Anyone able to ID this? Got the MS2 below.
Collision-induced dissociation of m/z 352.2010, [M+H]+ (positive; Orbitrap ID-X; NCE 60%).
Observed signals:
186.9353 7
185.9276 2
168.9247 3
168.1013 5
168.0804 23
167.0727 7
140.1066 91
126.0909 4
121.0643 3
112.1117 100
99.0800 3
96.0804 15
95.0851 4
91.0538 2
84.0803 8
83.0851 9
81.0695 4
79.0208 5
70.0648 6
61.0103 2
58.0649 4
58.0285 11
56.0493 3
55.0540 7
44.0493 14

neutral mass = 351.1947
fragments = 168.0804 C12H10N+; 140.1066 C8H14NO+; 112.1117 C7H14N+; 96.0804 C6H10N+; 84.0803 C5H10N+; 83.0851 C6H11+; 58.0285 C2H4NO+; 44.0493 C2H6N+
formula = C21H25N3O2
rdbe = 11
groups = amide; lactam; benzene ring; pyridine
smiles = O=C(CN1CCCCCCC1=O)NC(c1ccccc1)c1ccccn1
name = 2-(2-oxoazocan-1-yl)-N-[phenyl(pyridin-2-yl)methyl]acetamide
